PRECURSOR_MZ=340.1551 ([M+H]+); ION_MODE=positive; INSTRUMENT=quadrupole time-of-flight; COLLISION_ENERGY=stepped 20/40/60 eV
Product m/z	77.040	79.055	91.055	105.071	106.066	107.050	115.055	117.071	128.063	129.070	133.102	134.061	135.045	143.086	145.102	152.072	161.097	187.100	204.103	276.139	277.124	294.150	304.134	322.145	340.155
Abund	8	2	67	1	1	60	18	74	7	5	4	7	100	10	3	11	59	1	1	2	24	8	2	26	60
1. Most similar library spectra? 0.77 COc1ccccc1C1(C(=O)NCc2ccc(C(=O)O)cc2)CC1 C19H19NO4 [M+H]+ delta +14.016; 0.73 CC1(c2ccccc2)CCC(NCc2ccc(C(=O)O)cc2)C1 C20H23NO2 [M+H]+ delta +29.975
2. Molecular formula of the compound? C20H21NO4
3. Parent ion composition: C20H22NO4+
4. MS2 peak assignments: 161.097 C11H13O+, 135.045 C8H7O2+, 117.071 C9H9+, 107.050 C7H7O+, 91.055 C7H7+
5. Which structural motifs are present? carboxylic acid; amide; benzene ring
6. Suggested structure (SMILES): O=C(O)c1ccc(CNC(=O)C2CCC(Cc3ccccc3)O2)cc1
